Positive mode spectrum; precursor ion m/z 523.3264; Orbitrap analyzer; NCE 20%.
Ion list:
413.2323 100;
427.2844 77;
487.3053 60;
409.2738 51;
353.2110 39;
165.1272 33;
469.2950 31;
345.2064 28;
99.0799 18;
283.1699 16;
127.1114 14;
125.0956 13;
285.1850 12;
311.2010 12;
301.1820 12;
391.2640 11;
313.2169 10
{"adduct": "[M+H]+", "fragments": "487.3053 C29H43O6+, 469.2950 C29H41O5+, 427.2844 C27H39O4+, 413.2323 C25H33O5+, 409.2738 C27H37O3+, 353.2110 C23H29O3+, 345.2064 C21H29O4+, 165.1272 C11H17O+", "formula": "C29H46O8", "class": "Lipids and lipid-like molecules / Steroids and steroid derivatives", "smiles": "CC(=O)OC1CC2(C)C(CC1O)C(=O)C=C1C2CCC2(C)C(C(C)(O)C(O)CCC(C)(C)O)CCC12O", "name": "2-O-Acetyl-20-hydroxyecdysone"}
